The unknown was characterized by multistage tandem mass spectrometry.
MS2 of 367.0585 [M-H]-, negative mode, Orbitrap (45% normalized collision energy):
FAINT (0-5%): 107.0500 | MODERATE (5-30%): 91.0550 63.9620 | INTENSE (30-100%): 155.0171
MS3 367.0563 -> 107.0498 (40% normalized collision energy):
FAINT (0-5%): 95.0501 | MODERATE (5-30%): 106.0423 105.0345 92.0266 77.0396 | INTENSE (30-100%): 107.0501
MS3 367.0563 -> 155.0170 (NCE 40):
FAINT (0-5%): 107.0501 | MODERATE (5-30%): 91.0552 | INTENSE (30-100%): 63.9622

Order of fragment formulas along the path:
C19H15N2O2S2- -(C12H8N2S)-> C7H7O2S-
MolecularFormula: C19H16N2O2S2
Annotation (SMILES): Cc1ccc(S(=O)(=O)Nc2cc(-c3ccc(C#N)s3)ccc2C)cc1
